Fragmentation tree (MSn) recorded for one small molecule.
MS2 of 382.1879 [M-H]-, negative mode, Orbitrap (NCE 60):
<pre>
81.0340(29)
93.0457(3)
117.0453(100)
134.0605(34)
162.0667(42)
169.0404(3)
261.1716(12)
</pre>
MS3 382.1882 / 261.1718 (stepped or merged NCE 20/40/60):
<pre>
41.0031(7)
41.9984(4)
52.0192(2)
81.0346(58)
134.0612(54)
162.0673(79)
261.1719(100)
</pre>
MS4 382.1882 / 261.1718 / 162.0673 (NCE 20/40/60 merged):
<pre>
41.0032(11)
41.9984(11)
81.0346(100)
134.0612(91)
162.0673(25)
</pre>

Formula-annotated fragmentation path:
C20H24N5O3-, minus C6H3NO2 gives C14H21N4O-, minus C6H13N gives C8H8N3O-
Formula: C20H25N5O3
Smiles: C1CC1C(Cc1cn(-c2cncc(C(=O)O)c2)nn1)C(=O)N1CCCC(C)C1
